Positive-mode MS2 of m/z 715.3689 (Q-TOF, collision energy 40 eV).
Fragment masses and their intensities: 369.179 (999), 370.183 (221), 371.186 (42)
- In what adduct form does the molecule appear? [2M+Na]+
- Best-fit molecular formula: C19H26N2O4
- Report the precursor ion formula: C38H52N4NaO8+
- What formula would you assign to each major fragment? 369.179 C19H26N2NaO4+
